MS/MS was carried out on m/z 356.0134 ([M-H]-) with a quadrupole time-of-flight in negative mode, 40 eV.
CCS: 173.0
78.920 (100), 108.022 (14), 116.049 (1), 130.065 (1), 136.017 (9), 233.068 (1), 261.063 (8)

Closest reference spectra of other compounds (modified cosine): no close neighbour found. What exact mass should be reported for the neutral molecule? 357.0212. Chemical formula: C14H16BrNO5. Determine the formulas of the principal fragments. 261.063 C13H11NO5-; 108.022 C6H4O2-; 78.920 Br-. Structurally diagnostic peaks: 78.920 = bromide. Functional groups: carboxylic acid, amide, methoxy, benzene ring, aryl bromide. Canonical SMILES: COc1cc(Br)c(CNC(=O)C2CC2C(=O)O)cc1OC.
